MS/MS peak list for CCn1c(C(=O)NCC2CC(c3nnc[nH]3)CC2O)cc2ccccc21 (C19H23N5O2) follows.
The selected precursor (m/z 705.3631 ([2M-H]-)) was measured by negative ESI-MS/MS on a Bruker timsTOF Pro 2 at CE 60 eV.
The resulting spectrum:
352.1786   100 [C19H22N5O2-]
187.0878   17 [C11H11N2O-]
162.0679   15 [C8H8N3O-]
334.1698   11 [C19H20N5O-]
225.0932   8
162.0708   8
189.0774   5 [C9H9N4O-]
